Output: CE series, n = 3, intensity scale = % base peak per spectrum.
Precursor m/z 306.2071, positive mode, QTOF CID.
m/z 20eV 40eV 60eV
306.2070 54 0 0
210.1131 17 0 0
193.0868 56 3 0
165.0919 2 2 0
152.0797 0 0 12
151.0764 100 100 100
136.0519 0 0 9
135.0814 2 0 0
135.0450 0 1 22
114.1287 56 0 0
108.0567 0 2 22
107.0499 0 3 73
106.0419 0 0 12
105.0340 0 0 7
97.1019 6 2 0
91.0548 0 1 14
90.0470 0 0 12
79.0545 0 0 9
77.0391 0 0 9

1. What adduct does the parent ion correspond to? [M+H]+
2. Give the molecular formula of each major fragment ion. 210.1131 C11H16NO3+; 193.0868 C11H13O3+; 151.0764 C9H11O2+; 135.0450 C8H7O2+; 114.1287 C7H16N+; 107.0499 C7H7O+; 106.0419 C7H6O+; 91.0548 C7H7+
3. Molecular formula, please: C18H27NO3
4. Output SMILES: COc1ccc(CCC(=O)NC2CCCCCC2)cc1OC
